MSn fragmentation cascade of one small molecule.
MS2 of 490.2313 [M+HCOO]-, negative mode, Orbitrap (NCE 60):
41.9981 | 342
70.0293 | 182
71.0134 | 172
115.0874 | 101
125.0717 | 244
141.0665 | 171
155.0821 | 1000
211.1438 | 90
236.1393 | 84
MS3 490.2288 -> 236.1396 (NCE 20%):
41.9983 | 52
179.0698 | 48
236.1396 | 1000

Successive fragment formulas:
C23H32N5O7- -(C11H14N2O5)-> C12H18N3O2-
Q: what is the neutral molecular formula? C22H31N5O5. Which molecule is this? Z-Lvg-chn2. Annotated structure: C(CC(C)C)(NC(=O)OCc1ccccc1)C(=O)NC(C(=O)NCC(=O)C=[N+]=[N-])C(C)C.
